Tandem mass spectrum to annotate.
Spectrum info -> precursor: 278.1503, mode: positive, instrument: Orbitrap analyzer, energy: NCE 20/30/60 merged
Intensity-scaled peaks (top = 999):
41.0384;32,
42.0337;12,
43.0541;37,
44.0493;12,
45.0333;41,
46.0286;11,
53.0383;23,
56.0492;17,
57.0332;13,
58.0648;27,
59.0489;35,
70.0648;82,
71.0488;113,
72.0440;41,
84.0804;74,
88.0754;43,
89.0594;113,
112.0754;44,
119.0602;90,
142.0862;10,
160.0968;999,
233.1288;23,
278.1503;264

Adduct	[M+H]+
Neutral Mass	277.1426
Precursor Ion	C14H20N3O3+
Fragments	160.0968 C7H14NO3+; 119.0602 C7H7N2+; 112.0754 C6H10NO+; 88.0754 C4H10NO+; 84.0804 C5H10N+; 72.0440 C3H6NO+; 71.0488 C4H7O+; 70.0648 C4H8N+
Formula	C14H19N3O3
Rdbe	7
Groups	amide; alcohol; benzene ring; imidazole
Smiles	CC(O)C(=O)NC(C)(CO)Cn1cnc2ccccc21
